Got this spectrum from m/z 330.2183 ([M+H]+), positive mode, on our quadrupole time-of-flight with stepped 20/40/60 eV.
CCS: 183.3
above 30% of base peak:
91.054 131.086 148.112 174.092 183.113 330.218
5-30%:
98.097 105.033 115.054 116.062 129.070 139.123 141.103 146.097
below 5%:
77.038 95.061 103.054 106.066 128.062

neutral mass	329.2103
precursor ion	C19H28N3O2+
fragments	183.113 C9H15N2O2+, 174.092 C11H12NO+, 148.112 C10H14N+, 141.103 C7H13N2O+, 131.086 C10H11+, 129.070 C10H9+, 116.062 C9H8+, 91.054 C7H7+
diagnostic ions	91.054 = benzyl/tropylium
formula	C19H27N3O2
rdbe	8
groups	amide; urea; benzene ring; piperidine; pyrrolidine
smiles	CC(=O)N1CCC(CNC(=O)N2CCC(c3ccccc3)C2)CC1
